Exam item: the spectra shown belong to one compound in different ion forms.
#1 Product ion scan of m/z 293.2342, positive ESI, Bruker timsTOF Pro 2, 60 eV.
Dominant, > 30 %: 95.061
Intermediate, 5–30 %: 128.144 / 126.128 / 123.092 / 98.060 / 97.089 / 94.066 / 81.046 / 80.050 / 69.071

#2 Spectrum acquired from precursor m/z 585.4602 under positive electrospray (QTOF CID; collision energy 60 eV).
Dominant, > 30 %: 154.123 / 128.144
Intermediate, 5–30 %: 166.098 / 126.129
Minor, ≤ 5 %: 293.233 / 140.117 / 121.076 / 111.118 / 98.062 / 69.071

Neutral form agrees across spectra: 292.2269 from 293.2342 as [M+H]+; 292.2265 from 585.4602 as [2M+H]+.
Elemental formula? C16H28N4O
Note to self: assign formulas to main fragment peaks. from the [M+H]+ precursor, 126.128 C8H16N+, 123.092 C7H11N2+, 98.060 C5H8NO+, 95.061 C5H7N2+, 69.071 C5H9+
Predicted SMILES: C(CCNC(=O)N1CC(C)CCCC1C)c1cn[nH]c1C
